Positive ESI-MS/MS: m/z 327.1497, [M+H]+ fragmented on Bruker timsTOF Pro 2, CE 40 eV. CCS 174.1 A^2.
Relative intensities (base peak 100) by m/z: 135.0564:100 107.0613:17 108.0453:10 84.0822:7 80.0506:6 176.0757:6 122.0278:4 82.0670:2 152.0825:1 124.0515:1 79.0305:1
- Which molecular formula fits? C14H22N4O3S
- Any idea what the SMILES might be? C(=O)(NC1CCN(S(=O)(=O)CC)CC1)c1cncnc1CC
